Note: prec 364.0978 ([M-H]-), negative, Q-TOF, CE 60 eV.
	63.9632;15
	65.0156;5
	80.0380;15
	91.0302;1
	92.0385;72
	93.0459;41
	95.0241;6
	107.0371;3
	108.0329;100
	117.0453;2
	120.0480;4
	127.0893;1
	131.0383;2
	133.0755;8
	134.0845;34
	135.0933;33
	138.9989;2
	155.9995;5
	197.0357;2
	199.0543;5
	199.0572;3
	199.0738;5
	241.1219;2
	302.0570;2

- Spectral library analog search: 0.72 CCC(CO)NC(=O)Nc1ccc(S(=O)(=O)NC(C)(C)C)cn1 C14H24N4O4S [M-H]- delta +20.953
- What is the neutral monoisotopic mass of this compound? 365.1045
- Candidate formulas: C16H19N3O5S (+1.5 ppm), C15H22F2NO3PS (+6.8 ppm), C11H17ClFN7O4 (+9.9 ppm); 110 CHNOPSFCl formulas within 10 ppm
- Formula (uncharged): C16H19N3O5S
- Annotate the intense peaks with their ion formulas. 135.0933 C8H11N2-; 93.0459 C5H5N2-; 92.0385 C5H4N2-
- Inferred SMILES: COc1ccc(NS(=O)(=O)c2cn3c(n2)CCCC3C)cc1C(=O)O
- Title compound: 2-methoxy-5-{5-methyl-5H,6H,7H,8H-imidazo[1,2-a]pyridine-2-sulfonamido}benzoic acid
